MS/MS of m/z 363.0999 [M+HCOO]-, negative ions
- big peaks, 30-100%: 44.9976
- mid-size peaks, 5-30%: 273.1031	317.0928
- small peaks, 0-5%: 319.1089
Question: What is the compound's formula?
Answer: C16H15FN2O4
Question: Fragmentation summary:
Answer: 317.0928 C16H14FN2O4-, 44.9976 CHO2-
Question: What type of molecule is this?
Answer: Quinoline carboxylic acids
Question: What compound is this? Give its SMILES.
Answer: C1(C)COc2c(C3(N)CC3)c(F)cc3c(=O)c(C(=O)O)cn1c23
Question: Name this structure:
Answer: Pazufloxacin
Question: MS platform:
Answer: Orbitrap ID-X
Question: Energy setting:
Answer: 15% (normalized)
